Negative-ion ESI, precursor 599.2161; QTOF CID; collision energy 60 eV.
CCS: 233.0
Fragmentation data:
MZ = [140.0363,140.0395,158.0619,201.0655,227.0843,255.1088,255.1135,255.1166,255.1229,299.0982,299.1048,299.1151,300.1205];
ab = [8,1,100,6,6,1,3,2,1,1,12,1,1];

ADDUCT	[2M-H]-
FORMULA	C16H16N2O4
SMILES	Cc1c(C(=O)NC2CC(C(=O)O)C2)[nH]c(=O)c2ccccc12
NAME	(1r,3r)-3-(4-methyl-1-oxo-1,2-dihydroisoquinoline-3-amido)cyclobutane-1-carboxylic acid
